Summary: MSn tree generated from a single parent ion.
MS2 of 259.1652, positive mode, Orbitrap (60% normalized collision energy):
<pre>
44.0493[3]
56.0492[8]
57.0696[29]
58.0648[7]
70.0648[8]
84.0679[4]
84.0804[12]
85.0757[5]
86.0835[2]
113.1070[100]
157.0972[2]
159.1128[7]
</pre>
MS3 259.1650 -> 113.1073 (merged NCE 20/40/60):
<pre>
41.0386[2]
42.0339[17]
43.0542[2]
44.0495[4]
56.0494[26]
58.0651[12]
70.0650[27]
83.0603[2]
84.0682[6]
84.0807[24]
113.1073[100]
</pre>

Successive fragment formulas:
C12H23N2O4+ -(C6H10O4)-> C6H13N2+
How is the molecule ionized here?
[M+H]+
Write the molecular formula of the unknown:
C12H22N2O4
Suggested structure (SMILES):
CC(C(=O)O)N1CCN(C(=O)OC(C)(C)C)CC1
